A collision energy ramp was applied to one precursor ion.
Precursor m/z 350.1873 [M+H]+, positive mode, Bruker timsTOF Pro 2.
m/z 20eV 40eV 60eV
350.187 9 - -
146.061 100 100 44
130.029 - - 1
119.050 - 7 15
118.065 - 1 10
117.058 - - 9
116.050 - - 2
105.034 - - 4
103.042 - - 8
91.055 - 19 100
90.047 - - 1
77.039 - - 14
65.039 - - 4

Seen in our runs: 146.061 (C9H8NO+) tops the low-energy scan, 91.055 (C7H7+) tops the high-energy scan.
FRAGMENTS: 146.061 C9H8NO+, 119.050 C8H7O+, 91.055 C7H7+, 77.039 C6H5+
FORMULA: C21H23N3O2
SMILES: COc1ccc(CNC2CCN(C(=O)Cc3ccccc3)C2)cc1C#N
NAME: 2-methoxy-5-({[1-(2-phenylacetyl)pyrrolidin-3-yl]amino}methyl)benzonitrile
